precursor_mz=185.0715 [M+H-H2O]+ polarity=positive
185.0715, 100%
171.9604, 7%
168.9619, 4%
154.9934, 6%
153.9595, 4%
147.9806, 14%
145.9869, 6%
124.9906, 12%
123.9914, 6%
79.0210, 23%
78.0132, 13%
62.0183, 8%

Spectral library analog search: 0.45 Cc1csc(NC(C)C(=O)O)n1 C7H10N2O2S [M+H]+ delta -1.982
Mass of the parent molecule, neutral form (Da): 202.0742
Formula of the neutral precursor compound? C11H10N2O2
Instrument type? Orbitrap ID-X
Which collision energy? 20% (normalized)
